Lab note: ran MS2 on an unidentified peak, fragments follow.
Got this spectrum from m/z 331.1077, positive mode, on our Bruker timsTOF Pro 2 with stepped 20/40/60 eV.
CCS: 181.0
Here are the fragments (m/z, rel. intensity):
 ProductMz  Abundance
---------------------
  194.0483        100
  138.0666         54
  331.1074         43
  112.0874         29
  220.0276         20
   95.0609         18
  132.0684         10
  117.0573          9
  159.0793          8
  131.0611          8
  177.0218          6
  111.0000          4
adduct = [M+H]+
neutral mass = 330.0996
precursor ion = C15H16ClN6O+
formula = C15H15ClN6O
groups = urea, benzene ring, pyrazole, aryl chloride
smiles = Cc1n[nH]c(C)c1NC(=O)Nc1ccn(-c2ccccc2Cl)n1
